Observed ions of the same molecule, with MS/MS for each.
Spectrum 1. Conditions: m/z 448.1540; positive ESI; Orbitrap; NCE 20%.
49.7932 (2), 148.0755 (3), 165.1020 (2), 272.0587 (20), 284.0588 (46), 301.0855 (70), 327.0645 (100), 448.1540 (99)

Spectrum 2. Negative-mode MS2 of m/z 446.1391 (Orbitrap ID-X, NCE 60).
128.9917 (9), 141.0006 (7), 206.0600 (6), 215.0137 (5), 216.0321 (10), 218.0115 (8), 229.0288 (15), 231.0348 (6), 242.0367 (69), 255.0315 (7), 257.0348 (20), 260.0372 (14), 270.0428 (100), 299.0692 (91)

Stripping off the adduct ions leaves 447.1467 from 448.1540 as [M+H]+, 447.1464 from 446.1391 as [M-H]-.
formula: C24H22ClN5O2
fragments: from the [M-H]- precursor, 299.0692 C15H12ClN4O-
smiles: CCc1ccc(NC(=O)N2CCc3nc4cc(-c5ccccc5Cl)[nH]n4c(=O)c3C2)cc1
